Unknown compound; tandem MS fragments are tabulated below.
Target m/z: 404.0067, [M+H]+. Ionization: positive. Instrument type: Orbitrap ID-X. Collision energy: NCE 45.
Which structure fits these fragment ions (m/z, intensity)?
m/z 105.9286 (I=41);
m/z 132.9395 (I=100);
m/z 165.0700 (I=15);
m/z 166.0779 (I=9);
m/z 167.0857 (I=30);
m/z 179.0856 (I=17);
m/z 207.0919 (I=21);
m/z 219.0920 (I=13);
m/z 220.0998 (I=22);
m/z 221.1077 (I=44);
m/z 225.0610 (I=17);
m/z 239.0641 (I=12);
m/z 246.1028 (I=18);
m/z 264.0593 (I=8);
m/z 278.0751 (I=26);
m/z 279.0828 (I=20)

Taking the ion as [M+H]+, the neutral mass is 404.0067 - 1.0073 = 402.9994 Da.
Allowing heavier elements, C17H14BrN3O2S fits at +1.0 ppm (RDBE 12).
Reading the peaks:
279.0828 C16H13N3S+, loss of CH2BrO2
278.0751 C16H12N3S+, loss of CH3BrO2
264.0593 C15H10N3S+, loss of C2H5BrO2
219.0920 C15H11N2+, loss of C2H4BrNO2S
167.0857 C13H11+, loss of C4H4BrN3O2S
166.0779 C13H10+, loss of C4H5BrN3O2S
165.0700 C13H9+, loss of C4H6BrN3O2S
Cleavage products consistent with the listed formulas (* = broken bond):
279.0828 *CSc1nnc(*)n1-c1ccc(C2CC2)c2ccccc12
278.0751 *CSc1nnc(*)n1-c1ccc(C2CC2)c2ccccc12
264.0593 *Sc1nnc(*)n1-c1ccc(C2CC2)c2ccccc12
167.0857 *c1ccc(C2CC2)c2ccccc12
Record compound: Lesinurad [C17H14BrN3O2S] OC(=O)CSc1nnc(Br)n1-c1ccc(C2CC2)c2ccccc12
To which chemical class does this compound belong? Azoles / Triazoles
